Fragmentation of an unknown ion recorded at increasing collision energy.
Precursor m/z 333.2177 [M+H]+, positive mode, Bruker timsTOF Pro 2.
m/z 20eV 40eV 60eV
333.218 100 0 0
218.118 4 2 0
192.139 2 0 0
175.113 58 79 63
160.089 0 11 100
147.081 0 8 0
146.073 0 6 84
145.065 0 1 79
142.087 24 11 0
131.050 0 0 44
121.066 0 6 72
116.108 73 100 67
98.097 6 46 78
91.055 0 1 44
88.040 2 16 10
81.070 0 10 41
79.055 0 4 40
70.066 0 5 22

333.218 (C19H29N2O3+) rules the low-energy spectrum, and 160.089 (C11H12O+) rules the high-energy one.
Q: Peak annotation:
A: 175.113 C12H15O+; 160.089 C11H12O+; 146.073 C10H10O+; 145.065 C10H9O+; 142.087 C7H12NO2+; 131.050 C9H7O+; 121.066 C8H9O+; 116.108 C6H14NO+
Q: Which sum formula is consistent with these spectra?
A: C19H28N2O3
Q: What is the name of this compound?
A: 3-(hydroxymethyl)-N-[(6-methoxy-1,2,3,4-tetrahydronaphthalen-1-yl)methyl]piperidine-1-carboxamide
Q: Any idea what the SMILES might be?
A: c12cc(OC)ccc1C(CNC(=O)N1CCCC(CO)C1)CCC2
